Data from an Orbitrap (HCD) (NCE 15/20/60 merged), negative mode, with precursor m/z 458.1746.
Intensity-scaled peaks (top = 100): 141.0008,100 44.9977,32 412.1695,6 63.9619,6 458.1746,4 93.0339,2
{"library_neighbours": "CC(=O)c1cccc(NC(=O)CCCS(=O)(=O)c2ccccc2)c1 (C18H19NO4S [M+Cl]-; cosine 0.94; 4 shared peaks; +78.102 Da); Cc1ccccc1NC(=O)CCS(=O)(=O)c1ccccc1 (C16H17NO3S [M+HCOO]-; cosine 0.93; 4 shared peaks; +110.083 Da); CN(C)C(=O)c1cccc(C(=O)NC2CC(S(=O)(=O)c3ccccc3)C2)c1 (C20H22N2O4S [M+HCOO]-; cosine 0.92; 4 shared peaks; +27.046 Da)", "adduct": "[M+HCOO]-", "formula": "C22H27N3O3S", "fragments": "412.1695 C22H26N3O3S-, 63.9619 O2S-", "neutral_losses": "CH2O2 (formic acid from the adduct) to 412.1695", "smiles": "O=C(Nc1ccc2c(c1)CCCN2S(=O)(=O)c1ccccc1)NC1CCCCC1"}
